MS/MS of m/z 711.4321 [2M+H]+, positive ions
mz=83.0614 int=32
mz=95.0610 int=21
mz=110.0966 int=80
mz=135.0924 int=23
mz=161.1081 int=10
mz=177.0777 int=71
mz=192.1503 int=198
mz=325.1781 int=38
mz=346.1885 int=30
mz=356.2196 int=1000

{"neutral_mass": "355.2121", "formula": "C18H25N7O", "fragments": "356.2196 C18H26N7O+, 325.1781 C17H21N6O+, 192.1503 C11H18N3+, 177.0777 C8H9N4O+, 110.0966 C7H12N+", "smiles": "Cc1noc2ncnc(N(C)CC3CCCN(C)C3c3cncn3C)c12", "instrument": "Bruker timsTOF Pro 2", "collision_energy": "stepped 20/40/60 eV", "ccs": "253.9"}
